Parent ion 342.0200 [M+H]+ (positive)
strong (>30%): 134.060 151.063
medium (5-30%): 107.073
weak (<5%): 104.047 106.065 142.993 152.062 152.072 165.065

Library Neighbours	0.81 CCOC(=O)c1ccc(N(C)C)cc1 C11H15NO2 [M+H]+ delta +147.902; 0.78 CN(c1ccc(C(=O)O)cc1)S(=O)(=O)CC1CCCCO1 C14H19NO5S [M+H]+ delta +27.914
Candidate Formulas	C14H12ClNO5S (+0.7 ppm), C15H4F5NO3 (+4.7 ppm), C8H17Cl2NO7S (+7.2 ppm); 108 CHNOPSFCl formulas within 10 ppm
Formula	C14H12ClNO5S
Fragments	152.072 C8H10NO2+, 151.063 C8H9NO2+, 134.060 C8H8NO+, 107.073 C7H9N+, 106.065 C7H8N+
Smiles	Cc1cc(NS(=O)(=O)c2cccc(Cl)c2O)ccc1C(=O)O
Instrument	Bruker timsTOF Pro 2
Collision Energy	20 eV
Ccs	172.2
